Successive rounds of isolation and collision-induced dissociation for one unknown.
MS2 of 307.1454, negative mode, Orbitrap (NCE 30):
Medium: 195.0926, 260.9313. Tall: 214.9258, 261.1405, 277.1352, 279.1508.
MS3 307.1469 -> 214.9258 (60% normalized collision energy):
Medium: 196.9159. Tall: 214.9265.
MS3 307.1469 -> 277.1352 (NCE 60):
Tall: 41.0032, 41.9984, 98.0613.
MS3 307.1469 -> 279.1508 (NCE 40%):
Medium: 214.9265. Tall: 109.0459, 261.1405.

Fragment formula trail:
C16H20FN2O3- -(CH2O)-> C15H18FN2O2-
C16H20FN2O3- -(CO)-> C15H20FN2O2-
Question: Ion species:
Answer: [M-H]-
Question: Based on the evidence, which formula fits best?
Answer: C16H21FN2O3
Question: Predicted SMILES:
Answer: Cc1ccc(CNC(=O)CN2CCCCC(O)C2=O)cc1F
